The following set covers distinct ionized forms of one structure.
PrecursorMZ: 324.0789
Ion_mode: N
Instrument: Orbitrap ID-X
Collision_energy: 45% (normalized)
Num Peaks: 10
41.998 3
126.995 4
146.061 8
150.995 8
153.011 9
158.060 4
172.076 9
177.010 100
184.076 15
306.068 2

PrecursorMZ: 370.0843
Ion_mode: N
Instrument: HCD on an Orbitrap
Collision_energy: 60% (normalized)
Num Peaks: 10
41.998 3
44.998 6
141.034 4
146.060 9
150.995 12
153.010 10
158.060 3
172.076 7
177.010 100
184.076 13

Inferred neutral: 325.0862 from 324.0789 as [M-H]-; 325.0861 from 370.0843 as [M+HCOO]-
formula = C19H16ClNO2
fragments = from the [M-H]- precursor, 184.076 C12H10NO-, 177.010 C10H6ClO-, 172.076 C11H10NO-, 153.011 C8H6ClO-, 146.061 C9H8NO-
smiles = Cc1cccc(C)c1NC(=O)C1=Cc2cc(Cl)ccc2OC=C1
